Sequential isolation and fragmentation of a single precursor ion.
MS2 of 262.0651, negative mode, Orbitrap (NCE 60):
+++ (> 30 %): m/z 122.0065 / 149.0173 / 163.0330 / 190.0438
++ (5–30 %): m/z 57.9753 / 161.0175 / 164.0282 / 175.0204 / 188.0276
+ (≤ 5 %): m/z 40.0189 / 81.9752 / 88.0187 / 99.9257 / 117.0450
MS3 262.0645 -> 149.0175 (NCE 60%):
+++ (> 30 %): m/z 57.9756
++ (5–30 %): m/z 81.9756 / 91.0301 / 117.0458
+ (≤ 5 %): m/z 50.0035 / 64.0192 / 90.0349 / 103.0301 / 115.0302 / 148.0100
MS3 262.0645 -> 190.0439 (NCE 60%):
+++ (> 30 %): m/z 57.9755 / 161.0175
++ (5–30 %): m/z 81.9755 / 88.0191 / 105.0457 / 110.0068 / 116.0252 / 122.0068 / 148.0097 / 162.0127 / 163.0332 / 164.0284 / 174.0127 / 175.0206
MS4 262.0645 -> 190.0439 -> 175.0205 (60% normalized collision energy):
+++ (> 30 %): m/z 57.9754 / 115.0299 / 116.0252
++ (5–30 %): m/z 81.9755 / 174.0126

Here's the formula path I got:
C12H12N3O2S- -(C5H7NO2)-> C7H5N2S-
C12H12N3O2S- -(C3H4O2)-> C9H8N3S- -(CH3)-> C8H5N3S-
Adduct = [M-H]-
Formula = C12H13N3O2S
Smiles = c1nc(N2CCCC2C(=O)O)c2cc(C)sc2n1
Name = 1-{6-methylthieno[2,3-d]pyrimidin-4-yl}pyrrolidine-2-carboxylic acid
